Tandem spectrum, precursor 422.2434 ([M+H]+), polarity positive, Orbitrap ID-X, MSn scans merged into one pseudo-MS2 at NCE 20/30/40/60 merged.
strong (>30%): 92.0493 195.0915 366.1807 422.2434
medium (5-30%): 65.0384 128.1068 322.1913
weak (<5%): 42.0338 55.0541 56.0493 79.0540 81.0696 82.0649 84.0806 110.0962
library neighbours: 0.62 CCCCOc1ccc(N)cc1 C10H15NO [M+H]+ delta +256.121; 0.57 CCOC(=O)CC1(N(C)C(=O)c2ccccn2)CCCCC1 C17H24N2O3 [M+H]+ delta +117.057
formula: C25H31N3O3
precursor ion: C25H32N3O3+
fragments: 366.1807 C21H24N3O3+; 322.1913 C20H24N3O+; 195.0915 C13H11N2+; 128.1068 C7H14NO+; 110.0962 C7H12N+; 92.0493 C6H6N+; 65.0384 C5H5+
smiles: N1(C(=O)OC(C)(C)C)CCC(C(CO)n2c(-c3ccccc3)nc3ccccc32)CC1
